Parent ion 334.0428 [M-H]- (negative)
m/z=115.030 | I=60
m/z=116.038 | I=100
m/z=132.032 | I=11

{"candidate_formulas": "C10H17ClF2NO5P (-0.1 ppm), C15H14ClN3O2S (+1.6 ppm), C13H5N9O3 (-4.4 ppm), C8H14ClF3N5O2P (-7.5 ppm); 94 CHNOPSFCl formulas within 10 ppm", "formula": "C15H14ClN3O2S", "fragments": "116.038 C7H4N2-, 115.030 C7H3N2-", "name": "N-(2-chlorophenyl)-N-ethyl-1H-pyrrolo[2,3-b]pyridine-3-sulfonamide", "smiles": "C(C)N(c1ccccc1Cl)S(=O)(=O)c1c[nH]c2ncccc12", "instrument": "Bruker timsTOF Pro 2", "collision_energy": "60 eV", "ccs": "168.1"}
